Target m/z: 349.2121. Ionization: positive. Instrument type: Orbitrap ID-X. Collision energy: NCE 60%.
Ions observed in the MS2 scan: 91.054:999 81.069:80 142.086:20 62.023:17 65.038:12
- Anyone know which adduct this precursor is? [M+H]+
- Determine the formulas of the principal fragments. 91.054 C7H7+, 81.069 C6H9+
- Label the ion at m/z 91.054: C7H7+
- How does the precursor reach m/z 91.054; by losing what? C12H22N2O4
- What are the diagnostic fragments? 91.054 = benzyl/tropylium
- Determine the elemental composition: C19H28N2O4
- Structure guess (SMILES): CC(C)(C)OC(=O)NC1CCCC(NC(=O)OCc2ccccc2)C1
